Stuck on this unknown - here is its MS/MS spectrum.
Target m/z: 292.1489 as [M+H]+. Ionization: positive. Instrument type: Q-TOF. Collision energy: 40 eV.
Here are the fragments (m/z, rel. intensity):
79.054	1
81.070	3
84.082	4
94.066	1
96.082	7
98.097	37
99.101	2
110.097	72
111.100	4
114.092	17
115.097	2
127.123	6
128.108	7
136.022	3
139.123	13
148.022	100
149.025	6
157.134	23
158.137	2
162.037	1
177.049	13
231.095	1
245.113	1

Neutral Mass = 291.1405
Fragments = 177.049 C9H9N2S+, 157.134 C8H17N2O+, 148.022 C8H6NS+, 139.123 C8H15N2+, 114.092 C6H12NO+, 110.097 C7H12N+, 98.097 C6H12N+, 96.082 C6H10N+
Formula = C15H21N3OS
Smiles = NCCC1(O)CCN(Cc2nc3ccccc3s2)CC1
